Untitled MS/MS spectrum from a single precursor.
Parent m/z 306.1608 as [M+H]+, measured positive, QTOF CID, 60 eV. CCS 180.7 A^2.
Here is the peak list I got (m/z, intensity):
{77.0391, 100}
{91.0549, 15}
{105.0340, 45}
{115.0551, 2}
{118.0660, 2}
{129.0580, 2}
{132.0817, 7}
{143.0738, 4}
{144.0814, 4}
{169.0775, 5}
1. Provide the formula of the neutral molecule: C19H19N3O
2. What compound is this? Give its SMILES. Cc1ccc(-n2nc(C)c(NC(=O)c3ccccc3)c2C)cc1
